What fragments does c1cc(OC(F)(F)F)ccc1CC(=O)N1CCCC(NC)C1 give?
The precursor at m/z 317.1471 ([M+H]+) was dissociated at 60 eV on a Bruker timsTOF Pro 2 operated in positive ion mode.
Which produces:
over 30%: m/z 84.082 / 109.046 / 175.037
up to 5%: m/z 68.996 / 83.030
